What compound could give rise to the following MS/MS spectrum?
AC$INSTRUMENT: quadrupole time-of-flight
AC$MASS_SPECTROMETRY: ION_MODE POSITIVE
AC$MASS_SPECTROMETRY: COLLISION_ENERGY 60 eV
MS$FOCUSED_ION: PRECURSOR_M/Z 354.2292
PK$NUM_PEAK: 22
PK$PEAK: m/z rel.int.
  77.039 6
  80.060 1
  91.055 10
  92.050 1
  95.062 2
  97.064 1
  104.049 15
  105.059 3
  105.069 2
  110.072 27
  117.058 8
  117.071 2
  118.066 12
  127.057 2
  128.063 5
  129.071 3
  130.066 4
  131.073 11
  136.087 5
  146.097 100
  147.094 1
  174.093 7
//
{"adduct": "[M+H]+", "precursor_ion": "C20H28N5O+", "fragments": "146.097 C10H12N+, 110.072 C5H8N3+, 104.049 C7H6N+", "formula": "C20H27N5O", "rdbe": "10", "groups": "amide; aniline nitrogen; benzene ring; piperidine; pyrrolidine; imidazole", "smiles": "Cn1ccnc1N1CCC(NC(=O)c2cccc(N3CCCC3)c2)CC1"}
